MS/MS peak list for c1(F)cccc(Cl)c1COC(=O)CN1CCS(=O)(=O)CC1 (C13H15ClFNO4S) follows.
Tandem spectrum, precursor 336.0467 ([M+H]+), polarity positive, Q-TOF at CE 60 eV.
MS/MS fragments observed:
83.0292 : 2%,
107.0294 : 16%,
108.0371 : 11%,
116.9906 : 6%,
143.0061 : 100%
CCS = 178.8
